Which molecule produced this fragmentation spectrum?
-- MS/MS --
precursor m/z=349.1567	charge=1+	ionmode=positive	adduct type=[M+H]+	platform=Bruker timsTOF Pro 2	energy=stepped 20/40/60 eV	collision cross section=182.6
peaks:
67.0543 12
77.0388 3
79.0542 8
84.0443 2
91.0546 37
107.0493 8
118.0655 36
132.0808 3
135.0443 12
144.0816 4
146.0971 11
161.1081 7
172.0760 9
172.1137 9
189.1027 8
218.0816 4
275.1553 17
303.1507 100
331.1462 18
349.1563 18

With [M+H]+ as the ion type, we get M = 349.1567 - 1.0073 = 348.1494.
Elemental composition C18H21FN2O4 (+2.6 ppm, RDBE 9), picked from 69 formulas within 10 ppm.
Annotated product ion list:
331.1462 C18H20FN2O3+, loss of water (H2O)
303.1507 C17H20FN2O2+, loss of formic acid (or H2O + CO) (CH2O2)
275.1553 C16H20FN2O+, loss of C2H2O3
135.0443 C8H7O2+, loss of C10H15FN2O2
118.0655 C8H8N+, loss of C10H14FNO4
91.0546 C7H7+, loss of C11H15FN2O4; benzyl/tropylium
67.0543 C5H7+, loss of C13H15FN2O4
Spectrum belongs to 2-{3-[1-(fluoromethyl)cyclobutaneamido]-2-oxopyrrolidin-1-yl}-2-phenylacetic acid (C18H21FN2O4); structure given as O=C(O)C(c1ccccc1)N1CCC(NC(=O)C2(CF)CCC2)C1=O.
